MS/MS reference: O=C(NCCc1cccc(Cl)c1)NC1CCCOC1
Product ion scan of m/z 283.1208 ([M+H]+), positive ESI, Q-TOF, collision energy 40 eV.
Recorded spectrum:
mz=67.0544 | y=0.05 | label=C5H7+
mz=77.0383 | y=0.05 | label=C6H5+
mz=84.0810 | y=0.18 | label=C5H10N+
mz=85.0652 | y=1.00 | label=C5H9O+
mz=102.0918 | y=0.70 | label=C5H12NO+
mz=103.0548 | y=0.40 | label=C8H7+
mz=139.0318 | y=0.76 | label=C8H8Cl+
Ion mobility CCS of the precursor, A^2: 159.0
